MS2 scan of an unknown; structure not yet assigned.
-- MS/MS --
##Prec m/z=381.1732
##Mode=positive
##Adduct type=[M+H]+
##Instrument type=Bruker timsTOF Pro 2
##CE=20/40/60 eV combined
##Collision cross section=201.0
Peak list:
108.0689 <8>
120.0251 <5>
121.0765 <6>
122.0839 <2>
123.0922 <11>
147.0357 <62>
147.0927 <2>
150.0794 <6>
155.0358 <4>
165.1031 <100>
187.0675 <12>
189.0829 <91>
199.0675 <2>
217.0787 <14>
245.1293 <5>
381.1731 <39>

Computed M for [M+H]+: 381.1732 - 1.0073 = 380.1659
Mass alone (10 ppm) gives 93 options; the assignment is C21H21FN4O2, error +2.8 ppm, RDBE 13.
The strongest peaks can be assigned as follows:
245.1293 C14H17N2O2+, loss of C7H5FN2
217.0787 C12H10FN2O+, loss of C9H12N2O
189.0829 C11H10FN2+, loss of C10H12N2O2
187.0675 C11H8FN2+, loss of C10H14N2O2
147.0357 C8H4FN2+, loss of C13H18N2O2
123.0922 C7H11N2+, loss of C14H11FN2O2
121.0765 C7H9N2+, loss of C14H13FN2O2
120.0251 C7H3FN+, loss of C14H19N3O2
Substructures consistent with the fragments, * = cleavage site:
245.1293 *CCC(C*)C(=O)N(C)c1ccc(NC(C)=O)cc1
217.0787 *C(=O)C1CCN(c2ccc(C#N)cc2F)C1
189.0829 *C1CCN(c2ccc(C#N)cc2F)C1
187.0675 *C1CCN(c2ccc(C#N)cc2F)C1
The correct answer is 1-(4-cyano-2-fluorophenyl)-N-(4-acetamidophenyl)-N-methylpyrrolidine-3-carboxamide, C21H21FN4O2, SMILES CC(=O)Nc1ccc(N(C)C(=O)C2CCN(c3ccc(C#N)cc3F)C2)cc1.
